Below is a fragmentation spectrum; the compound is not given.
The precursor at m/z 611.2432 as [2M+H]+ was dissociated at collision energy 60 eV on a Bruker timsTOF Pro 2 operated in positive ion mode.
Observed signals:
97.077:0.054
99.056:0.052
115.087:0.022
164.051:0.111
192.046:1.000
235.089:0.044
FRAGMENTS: 192.046 C10H7FNO2+, 99.056 C4H7N2O+, 97.077 C5H9N2+
FORMULA: C15H16FN3O3
GROUPS: amide; lactam; methoxy; benzene ring; indole; aryl fluoride
NAME: 1-(7-fluoro-4-methoxy-1H-indole-2-carbonyl)-1,4-diazepan-5-one
SMILES: COc1ccc(F)c2[nH]c(C(=O)N3CCNC(=O)CC3)cc12
